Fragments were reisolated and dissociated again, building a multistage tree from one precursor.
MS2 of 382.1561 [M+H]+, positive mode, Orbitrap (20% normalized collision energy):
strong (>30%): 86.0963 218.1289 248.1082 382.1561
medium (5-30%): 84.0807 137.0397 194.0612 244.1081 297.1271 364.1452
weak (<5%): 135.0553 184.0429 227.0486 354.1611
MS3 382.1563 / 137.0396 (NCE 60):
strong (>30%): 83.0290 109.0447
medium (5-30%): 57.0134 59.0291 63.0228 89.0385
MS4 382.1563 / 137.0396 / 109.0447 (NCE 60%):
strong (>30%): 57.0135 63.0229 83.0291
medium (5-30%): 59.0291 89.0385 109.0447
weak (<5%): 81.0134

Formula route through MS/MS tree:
C21H21FN3O3+, minus C13H15N3O2 gives C8H6FO+, minus CO gives C7H6F+
What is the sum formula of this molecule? C21H20FN3O3. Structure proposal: O=C(C1Cc2cc(F)ccc2O1)N1CCC(n2c(=O)[nH]c3ccccc32)CC1.
